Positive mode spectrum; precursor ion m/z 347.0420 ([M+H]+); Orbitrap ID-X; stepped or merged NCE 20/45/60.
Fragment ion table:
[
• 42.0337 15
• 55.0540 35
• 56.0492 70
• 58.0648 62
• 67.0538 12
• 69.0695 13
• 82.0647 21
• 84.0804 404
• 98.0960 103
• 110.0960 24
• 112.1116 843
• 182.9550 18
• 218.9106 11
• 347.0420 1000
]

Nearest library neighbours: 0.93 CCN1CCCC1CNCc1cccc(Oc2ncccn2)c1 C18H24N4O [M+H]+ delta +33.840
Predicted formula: C13H19BrN2O2S
SMILES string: CCN1CCCC1CNS(=O)(=O)c1ccc(Br)cc1
